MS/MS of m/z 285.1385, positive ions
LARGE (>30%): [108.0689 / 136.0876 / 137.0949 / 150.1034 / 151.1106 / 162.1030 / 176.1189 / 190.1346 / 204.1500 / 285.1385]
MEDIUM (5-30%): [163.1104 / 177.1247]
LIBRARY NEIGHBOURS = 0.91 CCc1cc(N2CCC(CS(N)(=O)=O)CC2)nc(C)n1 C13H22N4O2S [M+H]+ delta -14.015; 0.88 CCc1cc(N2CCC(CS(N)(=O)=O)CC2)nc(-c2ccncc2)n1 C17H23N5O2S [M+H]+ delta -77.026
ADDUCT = [M+H]+
FORMULA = C12H20N4O2S
SMILES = Cc1cc(N2CCC(CS(N)(=O)=O)CC2)nc(C)n1
INSTRUMENT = Bruker timsTOF Pro 2
COLLISION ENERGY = 40 eV
CCS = 168.8
